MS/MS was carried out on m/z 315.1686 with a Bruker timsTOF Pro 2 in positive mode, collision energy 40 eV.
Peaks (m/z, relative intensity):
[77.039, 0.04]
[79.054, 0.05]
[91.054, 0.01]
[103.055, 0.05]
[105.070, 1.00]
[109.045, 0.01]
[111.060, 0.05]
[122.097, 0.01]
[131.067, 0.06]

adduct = [M+H]+
diagnostic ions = 77.039 = phenyl
formula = C16H21F3N2O
name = 1-(2-phenylethyl)-3-[3-(trifluoromethyl)cyclohexyl]urea
smiles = O=C(NCCc1ccccc1)NC1CCCC(C(F)(F)F)C1
